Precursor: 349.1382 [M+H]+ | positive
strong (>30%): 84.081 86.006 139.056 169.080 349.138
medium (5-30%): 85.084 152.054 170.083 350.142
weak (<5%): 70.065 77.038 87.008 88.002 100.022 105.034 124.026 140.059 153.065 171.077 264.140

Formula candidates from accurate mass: C18H21FN2O2S (+0.4 ppm), C19H25O2PS (-1.0 ppm), C15H19F3N2O4 (+3.5 ppm), C11H24ClF2N4O2P (+4.5 ppm), C14H17FN8S (+8.1 ppm); 82 CHNOPSFCl formulas within 10 ppm
What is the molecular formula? C18H21FN2O2S
What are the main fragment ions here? 139.056 C8H8FO+, 86.006 C3H4NS+, 84.081 C5H10N+, 70.065 C4H8N+
Annotated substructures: amide, methoxy, benzene ring, piperidine, thiazole, aryl fluoride
Structure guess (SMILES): COc1ccc(CCC(=O)N2CCCCC2c2nccs2)cc1F
Instrument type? Bruker timsTOF Pro 2
Energy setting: stepped 20/40/60 eV
Collision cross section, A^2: 170.8
